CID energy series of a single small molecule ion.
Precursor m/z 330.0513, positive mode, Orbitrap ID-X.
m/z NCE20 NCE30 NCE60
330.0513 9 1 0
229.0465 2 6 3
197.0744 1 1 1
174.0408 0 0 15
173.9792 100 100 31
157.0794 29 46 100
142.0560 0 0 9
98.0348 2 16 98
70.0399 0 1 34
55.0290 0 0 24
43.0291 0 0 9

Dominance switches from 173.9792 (C4H4N3OS2+) to 157.0794 (C7H13N2S+) across the collision energy range.
1. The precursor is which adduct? [M+H]+
2. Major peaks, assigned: 173.9792 C4H4N3OS2+; 157.0794 C7H13N2S+
3. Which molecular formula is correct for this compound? C11H15N5OS3
4. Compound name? 2-[(5-amino-1,3,4-thiadiazol-2-yl)sulfanyl]-N-(4-tert-butyl-1,3-thiazol-2-yl)acetamide
5. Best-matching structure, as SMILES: s1c(N)nnc1SCC(=O)Nc1nc(C(C)(C)C)cs1
